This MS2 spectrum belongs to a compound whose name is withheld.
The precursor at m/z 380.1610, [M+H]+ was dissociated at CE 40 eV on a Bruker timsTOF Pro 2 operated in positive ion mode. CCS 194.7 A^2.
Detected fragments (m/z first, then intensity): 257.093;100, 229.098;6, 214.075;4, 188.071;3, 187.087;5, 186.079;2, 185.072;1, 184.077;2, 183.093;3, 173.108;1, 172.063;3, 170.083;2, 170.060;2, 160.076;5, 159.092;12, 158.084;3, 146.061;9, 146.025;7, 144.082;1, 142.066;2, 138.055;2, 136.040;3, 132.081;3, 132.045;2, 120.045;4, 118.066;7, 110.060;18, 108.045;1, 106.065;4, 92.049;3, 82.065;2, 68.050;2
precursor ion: C21H22N3O4+
formula: C21H21N3O4
rdbe: 13
smiles: COc1cccc(NC(=O)c2cccc(NC(=O)Cc3c(C)noc3C)c2)c1
